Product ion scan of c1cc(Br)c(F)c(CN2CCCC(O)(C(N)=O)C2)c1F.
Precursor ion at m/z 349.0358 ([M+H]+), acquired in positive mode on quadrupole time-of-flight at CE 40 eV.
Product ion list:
strong (>30%): 204.9464 [C7H4BrF2+]
medium (5-30%): 83.0730 [C5H9N+] 98.0600 [C5H8NO+] 233.9717 [C8H7BrF2N+] 304.0139 [C12H13BrF2NO+] 313.9978 [C13H11BrF2NO+]
weak (<5%): 82.0651 [C5H8N+] 126.0271 [C7H4F2+] 288.0196 [C12H13BrF2N+]
